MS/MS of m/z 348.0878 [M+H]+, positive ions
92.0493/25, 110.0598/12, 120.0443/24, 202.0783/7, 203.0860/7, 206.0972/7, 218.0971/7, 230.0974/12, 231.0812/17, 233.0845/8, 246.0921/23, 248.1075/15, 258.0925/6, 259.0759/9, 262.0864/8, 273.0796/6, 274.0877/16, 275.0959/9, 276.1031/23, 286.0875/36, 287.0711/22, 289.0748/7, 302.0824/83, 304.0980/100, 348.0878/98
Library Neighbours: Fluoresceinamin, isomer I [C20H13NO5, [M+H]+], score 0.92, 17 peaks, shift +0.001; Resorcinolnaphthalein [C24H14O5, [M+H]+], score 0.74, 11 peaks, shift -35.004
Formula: C20H13NO5
Neutral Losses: CO2 (carbon dioxide) to 304.0980, CH2O2 (formic acid (or H2O + CO)) to 302.0824
Smiles: Nc1ccc2c(c1)C(=O)OC21c2ccc(O)cc2Oc2cc(O)ccc21
Name: 5-Aminofluorescein
Instrument: Orbitrap ID-X
Collision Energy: 60% (normalized)
